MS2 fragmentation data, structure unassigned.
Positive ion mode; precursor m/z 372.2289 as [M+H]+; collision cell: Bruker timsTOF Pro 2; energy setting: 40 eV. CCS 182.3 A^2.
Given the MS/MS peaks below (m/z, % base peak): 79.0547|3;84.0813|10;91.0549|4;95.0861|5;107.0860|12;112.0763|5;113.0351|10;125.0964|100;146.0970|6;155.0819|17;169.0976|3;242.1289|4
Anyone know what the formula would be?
C21H29N3O3
Best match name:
1-methyl-1-(2-oxo-1-phenylpiperidin-3-yl)-3-{[2-(prop-1-en-2-yl)oxolan-3-yl]methyl}urea
What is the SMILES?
C=C(C)C1OCCC1CNC(=O)N(C)C1CCCN(c2ccccc2)C1=O
